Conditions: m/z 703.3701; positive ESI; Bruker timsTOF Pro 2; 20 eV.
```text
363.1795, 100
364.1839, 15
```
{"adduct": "[2M+Na]+", "formula": "C19H24N4O2", "fragments": "363.1795 C19H24N4NaO2+"}
